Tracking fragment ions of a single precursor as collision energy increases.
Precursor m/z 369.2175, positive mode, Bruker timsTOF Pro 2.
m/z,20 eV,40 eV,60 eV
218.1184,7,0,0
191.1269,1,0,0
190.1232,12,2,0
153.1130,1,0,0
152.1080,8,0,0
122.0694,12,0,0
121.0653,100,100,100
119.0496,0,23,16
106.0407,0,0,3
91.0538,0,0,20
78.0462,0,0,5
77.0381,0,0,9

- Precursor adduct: [M+H]+
- Identify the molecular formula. C22H28N2O3
- Structure, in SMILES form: C(C)(C)C(NC(=O)c1cccc(C)c1)C(=O)N(C)Cc1ccc(OC)cc1
